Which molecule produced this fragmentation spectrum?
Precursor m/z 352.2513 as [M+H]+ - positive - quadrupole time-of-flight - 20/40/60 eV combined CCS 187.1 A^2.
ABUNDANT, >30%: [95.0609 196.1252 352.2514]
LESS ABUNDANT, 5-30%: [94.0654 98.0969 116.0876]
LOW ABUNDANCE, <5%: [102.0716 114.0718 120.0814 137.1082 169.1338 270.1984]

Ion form [M+H]+; neutral M computed as 352.2513 - 1.0073 = 351.2440.
My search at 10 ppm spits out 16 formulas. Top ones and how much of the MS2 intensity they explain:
C18H30FN5O +1.7 ppm, 100%
C18H33N5S -4.7 ppm, 64%
C21H29N5 +4.9 ppm, 93%
Discriminating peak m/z 116.0876: C18H30FN5O explains as C6H11FN+; C21H29N5 has no candidate.
Fragment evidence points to C18H30FN5O; deviation +1.7 ppm, 6 rings plus double bonds.
Top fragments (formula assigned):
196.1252 C10H15FN3+, loss of C8H16N2O
169.1338 C9H17N2O+, loss of C9H14FN3
116.0876 C6H11FN+, loss of C12H20N4O
102.0716 C5H9FN+, loss of C13H22N4O
98.0969 C6H12N+, loss of C12H19FN4O
95.0609 C5H7N2+, loss of C13H24FN3O
94.0654 C6H8N+, loss of C12H23FN4O
The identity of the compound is CN(CC(=O)NCC1CCC1)CC1CC(F)CN1Cc1nccn1C, formula C18H30FN5O.
Isomers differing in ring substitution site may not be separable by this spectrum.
